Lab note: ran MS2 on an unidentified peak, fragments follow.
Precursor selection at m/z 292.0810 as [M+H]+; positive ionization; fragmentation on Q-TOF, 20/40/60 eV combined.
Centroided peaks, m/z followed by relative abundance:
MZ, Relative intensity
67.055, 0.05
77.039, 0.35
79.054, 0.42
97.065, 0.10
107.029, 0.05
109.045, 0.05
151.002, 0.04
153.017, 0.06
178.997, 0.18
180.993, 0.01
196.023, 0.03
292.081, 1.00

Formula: C15H14FNO2S
Smiles: O=C(NC1CC2CCC1O2)c1cc2cc(F)ccc2s1
Name: 5-fluoro-N-[(1S,2R,4R)-7-oxabicyclo[2.2.1]heptan-2-yl]-1-benzothiophene-2-carboxamide
